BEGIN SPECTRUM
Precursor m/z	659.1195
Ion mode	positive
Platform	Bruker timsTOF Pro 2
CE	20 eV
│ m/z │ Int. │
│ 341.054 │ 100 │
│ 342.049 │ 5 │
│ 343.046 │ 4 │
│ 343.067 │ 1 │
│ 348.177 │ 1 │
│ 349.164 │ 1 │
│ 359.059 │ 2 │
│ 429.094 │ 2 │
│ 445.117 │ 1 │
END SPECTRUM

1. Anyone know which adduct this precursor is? [2M+Na]+
2. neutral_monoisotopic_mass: 318.0650
3. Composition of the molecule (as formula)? C13H13F3N2O2S
